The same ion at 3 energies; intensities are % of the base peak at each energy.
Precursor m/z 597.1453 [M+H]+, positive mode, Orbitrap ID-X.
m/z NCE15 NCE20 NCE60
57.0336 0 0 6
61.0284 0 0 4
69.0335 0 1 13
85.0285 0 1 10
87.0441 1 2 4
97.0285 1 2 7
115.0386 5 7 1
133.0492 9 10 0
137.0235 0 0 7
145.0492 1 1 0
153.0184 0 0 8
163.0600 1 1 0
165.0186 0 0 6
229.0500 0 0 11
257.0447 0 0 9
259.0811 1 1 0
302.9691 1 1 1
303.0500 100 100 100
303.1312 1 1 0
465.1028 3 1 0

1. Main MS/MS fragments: 303.0500 C15H11O7+; 85.0285 C4H5O2+; 69.0335 C4H5O+
2. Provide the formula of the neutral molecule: C26H28O16
3. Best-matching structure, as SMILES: O=c1c(OC2OC(CO)C(O)C(O)C2OC2OCC(O)(CO)C2O)c(-c2ccc(O)c(O)c2)oc2cc(O)cc(O)c12
